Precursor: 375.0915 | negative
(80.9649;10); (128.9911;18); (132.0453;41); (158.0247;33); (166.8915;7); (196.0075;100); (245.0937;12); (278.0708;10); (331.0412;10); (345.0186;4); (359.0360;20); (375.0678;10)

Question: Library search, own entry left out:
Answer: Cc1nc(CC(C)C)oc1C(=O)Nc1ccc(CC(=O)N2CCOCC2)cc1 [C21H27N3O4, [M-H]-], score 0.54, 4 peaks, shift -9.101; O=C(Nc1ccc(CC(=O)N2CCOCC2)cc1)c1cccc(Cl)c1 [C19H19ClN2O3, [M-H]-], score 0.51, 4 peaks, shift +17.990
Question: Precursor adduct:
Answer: [M-H]-
Question: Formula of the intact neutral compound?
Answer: C19H18ClFN2O3
Question: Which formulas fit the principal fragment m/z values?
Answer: 331.0412 C17H11ClFNO3-, 245.0937 C13H13N2O3-, 158.0247 C9H4NO2-, 132.0453 C8H6NO-, 128.9911 C6H3ClF-
Question: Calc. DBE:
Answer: 11
Question: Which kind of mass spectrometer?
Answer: Orbitrap ID-X
Question: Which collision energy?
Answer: NCE 45%
